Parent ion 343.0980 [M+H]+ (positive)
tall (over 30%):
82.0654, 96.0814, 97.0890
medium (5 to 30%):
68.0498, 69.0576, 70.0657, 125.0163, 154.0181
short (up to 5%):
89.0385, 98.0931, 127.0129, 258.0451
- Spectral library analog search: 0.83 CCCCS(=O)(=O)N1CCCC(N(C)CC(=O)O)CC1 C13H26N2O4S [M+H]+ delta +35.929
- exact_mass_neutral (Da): 342.0902
- Based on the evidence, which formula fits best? C16H20Cl2N2O2
- Elemental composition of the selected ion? C16H21Cl2N2O2+
- Main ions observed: 97.0890 C6H11N+; 96.0814 C6H10N+; 82.0654 C5H8N+
- Notable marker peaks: 125.0163 = chlorobenzyl; 70.0657 = pyrrolinium (proline/pyrrolidine immonium)
- Putative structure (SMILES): N(C(=O)C1CCCN1CCOc1cc(Cl)ccc1Cl)C1CC1
- Which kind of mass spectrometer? Bruker timsTOF Pro 2
- Which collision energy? 60 eV
- CCS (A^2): 176.5
